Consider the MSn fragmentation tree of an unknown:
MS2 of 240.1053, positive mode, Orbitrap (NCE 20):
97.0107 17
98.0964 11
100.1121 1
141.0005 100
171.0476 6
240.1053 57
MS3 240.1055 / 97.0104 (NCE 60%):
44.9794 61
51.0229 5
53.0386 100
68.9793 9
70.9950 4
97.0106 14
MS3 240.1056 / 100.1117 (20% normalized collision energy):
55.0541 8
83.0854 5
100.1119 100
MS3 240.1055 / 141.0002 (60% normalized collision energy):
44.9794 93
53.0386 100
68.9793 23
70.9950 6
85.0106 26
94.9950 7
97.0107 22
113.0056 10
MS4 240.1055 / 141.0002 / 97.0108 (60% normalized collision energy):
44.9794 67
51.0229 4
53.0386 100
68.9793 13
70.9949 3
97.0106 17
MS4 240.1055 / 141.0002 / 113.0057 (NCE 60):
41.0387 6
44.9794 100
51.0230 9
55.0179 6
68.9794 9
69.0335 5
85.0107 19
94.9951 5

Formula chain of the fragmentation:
C12H18NO2S+, minus C7H13NO2 gives C5H5S+
C12H18NO2S+, minus C6H4O2S gives C6H14N+
C12H18NO2S+, minus C6H13N gives C6H5O2S+, minus CO2 gives C5H5S+
C12H18NO2S+, minus C6H13N gives C6H5O2S+, minus CO gives C5H5OS+
adduct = [M+H]+
formula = C12H17NO2S
smiles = CC1CCCN(Cc2ccc(C(=O)O)s2)C1
